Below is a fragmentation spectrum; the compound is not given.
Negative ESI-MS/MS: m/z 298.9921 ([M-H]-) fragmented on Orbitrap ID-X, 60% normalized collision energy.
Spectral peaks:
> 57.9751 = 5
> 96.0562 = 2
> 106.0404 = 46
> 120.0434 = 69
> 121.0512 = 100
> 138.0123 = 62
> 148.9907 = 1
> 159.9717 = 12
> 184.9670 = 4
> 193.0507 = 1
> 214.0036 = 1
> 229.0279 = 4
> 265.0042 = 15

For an [M-H]- ion, the uncharged species has mass 298.9921 + 1.0073 = 299.9994 Da.
Within 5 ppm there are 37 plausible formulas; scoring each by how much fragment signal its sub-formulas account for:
C8H6FN6O2PS -0.3 ppm, 91%
C7H8ClF2N4O3P +1.1 ppm, 93%
C11H10Cl2N4S -3.2 ppm, 100%
C6H7ClF2N6O2S -4.7 ppm, 95%
Only C11H10Cl2N4S explains m/z 214.0036, assigning it to C10H3ClN4-; C6H7ClF2N6O2S does not.
Formula C11H10Cl2N4S matches the most product ion signal (-3.2 ppm, 8 rings plus double bonds).
Which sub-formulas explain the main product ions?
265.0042 C11H7Cl2N4-, loss of hydrogen sulfide (H2S)
229.0279 C11H6ClN4-, loss of ClH3S
184.9670 C7H3Cl2N2-, loss of C4H6N2S
159.9717 C6H4Cl2N-, loss of C5H5N3S
121.0512 C5H5N4-, loss of C6H4Cl2S
120.0434 C5H4N4-, loss of C6H5Cl2S
106.0404 C5H4N3-, loss of C6H5Cl2NS
57.9751 CNS-, loss of C10H9Cl2N3
It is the C11H10Cl2N4S compound drawn as c1(Cl)ccc(Cl)c(NC2Nc3cc(C)nn3S2)c1.
